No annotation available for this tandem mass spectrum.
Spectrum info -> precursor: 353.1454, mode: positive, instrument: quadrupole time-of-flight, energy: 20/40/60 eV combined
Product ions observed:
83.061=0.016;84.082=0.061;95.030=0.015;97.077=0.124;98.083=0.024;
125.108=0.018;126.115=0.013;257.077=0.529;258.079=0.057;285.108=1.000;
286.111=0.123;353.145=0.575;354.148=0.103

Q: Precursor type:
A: [M+H]+
Q: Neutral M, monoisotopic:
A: 352.1369
Q: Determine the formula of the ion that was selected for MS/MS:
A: C16H22FN4O2S+
Q: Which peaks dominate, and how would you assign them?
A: 285.108 C13H18FN2O2S+; 257.077 C11H14FN2O2S+; 97.077 C5H9N2+
Q: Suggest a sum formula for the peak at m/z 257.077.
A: C11H14FN2O2S+
Q: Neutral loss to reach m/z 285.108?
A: C3H4N2
Q: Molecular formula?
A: C16H21FN4O2S
Q: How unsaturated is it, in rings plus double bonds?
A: 8
Q: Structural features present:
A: tertiary amine, sulfonamide, benzene ring, piperazine, imidazole, aryl fluoride
Q: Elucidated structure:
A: O=S(=O)(c1ccc(F)cc1)N1CCN(CCCn2ccnc2)CC1
